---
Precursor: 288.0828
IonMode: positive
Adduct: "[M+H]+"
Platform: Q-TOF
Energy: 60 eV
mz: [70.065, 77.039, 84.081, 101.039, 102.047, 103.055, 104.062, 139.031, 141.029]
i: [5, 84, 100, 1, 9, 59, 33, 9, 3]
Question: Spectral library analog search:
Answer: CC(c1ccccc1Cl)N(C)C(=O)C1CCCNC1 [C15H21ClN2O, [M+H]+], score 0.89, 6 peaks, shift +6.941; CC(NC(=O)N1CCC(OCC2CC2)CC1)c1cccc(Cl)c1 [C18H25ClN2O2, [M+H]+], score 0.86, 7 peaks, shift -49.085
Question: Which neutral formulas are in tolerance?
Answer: C13H18ClNO2S (+2.9 ppm), C14H10F5N (+7.6 ppm), C8H16ClF2N5S (-9.7 ppm); 44 CHNOPSFCl formulas within 10 ppm
Question: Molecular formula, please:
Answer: C13H18ClNO2S
Question: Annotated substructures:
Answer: sulfonamide, benzene ring, piperidine, aryl chloride
Question: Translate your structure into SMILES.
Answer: Cc1cc(S(=O)(=O)N2CCCCC2)c(C)cc1Cl
